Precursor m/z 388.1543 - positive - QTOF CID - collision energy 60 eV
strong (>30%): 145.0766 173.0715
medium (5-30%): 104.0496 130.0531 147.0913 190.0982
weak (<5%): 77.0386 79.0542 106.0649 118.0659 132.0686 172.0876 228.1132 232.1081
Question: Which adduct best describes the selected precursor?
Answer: [M+H]+
Question: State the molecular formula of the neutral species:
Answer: C19H22ClN5O2
Question: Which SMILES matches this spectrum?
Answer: Cc1nc2ccc(C(=O)NC3CC(Cn4cc(Cl)cn4)CC3O)cc2n1C
